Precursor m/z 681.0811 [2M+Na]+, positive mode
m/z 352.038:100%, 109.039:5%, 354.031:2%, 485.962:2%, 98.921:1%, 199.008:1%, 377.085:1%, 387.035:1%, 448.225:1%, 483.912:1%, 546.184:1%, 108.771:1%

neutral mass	329.0457
formula	C10H11F4N3O3S
smiles	NC(=O)NCCNc1ccc(F)cc1S(=O)(=O)C(F)(F)F
name	{2-[(4-fluoro-2-trifluoromethanesulfonylphenyl)amino]ethyl}urea
instrument	Bruker timsTOF Pro 2
collision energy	60 eV
ccs	217.5
